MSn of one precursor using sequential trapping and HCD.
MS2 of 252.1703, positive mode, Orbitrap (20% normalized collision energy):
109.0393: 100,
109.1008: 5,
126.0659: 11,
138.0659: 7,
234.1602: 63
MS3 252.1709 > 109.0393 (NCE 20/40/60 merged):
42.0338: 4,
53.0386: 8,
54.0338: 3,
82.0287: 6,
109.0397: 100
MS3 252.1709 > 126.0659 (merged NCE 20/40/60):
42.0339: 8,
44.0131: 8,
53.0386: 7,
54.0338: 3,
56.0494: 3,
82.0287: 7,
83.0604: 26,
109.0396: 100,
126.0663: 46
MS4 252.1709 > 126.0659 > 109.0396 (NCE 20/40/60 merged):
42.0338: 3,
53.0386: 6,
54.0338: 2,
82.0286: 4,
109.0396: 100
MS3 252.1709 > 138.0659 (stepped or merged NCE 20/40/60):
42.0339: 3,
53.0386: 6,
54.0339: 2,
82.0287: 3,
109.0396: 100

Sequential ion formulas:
C13H22N3O2+ -(C8H17NO)-> C5H5N2O+
C13H22N3O2+ -(C8H14O)-> C5H8N3O+ -(H3N)-> C5H5N2O+
C13H22N3O2+ -(C7H14O)-> C6H8N3O+
Q: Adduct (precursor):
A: [M+H]+
Q: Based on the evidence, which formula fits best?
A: C13H21N3O2
Q: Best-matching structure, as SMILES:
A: Cn1cc(C(=O)NCC2(O)CCCCCC2)cn1
